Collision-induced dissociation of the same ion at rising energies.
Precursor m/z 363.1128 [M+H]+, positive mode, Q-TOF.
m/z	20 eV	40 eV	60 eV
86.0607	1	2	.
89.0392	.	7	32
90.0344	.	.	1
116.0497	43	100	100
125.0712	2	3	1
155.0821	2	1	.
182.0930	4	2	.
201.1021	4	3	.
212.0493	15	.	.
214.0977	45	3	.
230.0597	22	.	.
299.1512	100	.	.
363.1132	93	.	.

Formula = C16H18N4O4S
Smiles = CCc1nnc(C2CN(S(=O)(=O)Cc3cccc(C#N)c3)CCO2)o1
